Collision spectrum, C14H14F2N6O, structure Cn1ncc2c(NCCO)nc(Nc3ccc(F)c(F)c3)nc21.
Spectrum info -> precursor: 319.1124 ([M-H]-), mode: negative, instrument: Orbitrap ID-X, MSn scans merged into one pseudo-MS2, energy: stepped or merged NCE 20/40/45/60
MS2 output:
153.027 <999>; 113.015 <256>; 133.021 <206>; 41.014 <184>; 319.112 <179> = C14H13F2N6O-; 86.004 <106> = C6N-; 275.086 <37> = C12H9F2N6-; 289.102 <28> = C13H11F2N6-; 301.102 <23> = C14H11F2N6-; 128.032 <23> = C6H4F2N-; 82.010 <22>; 50.003 <21>
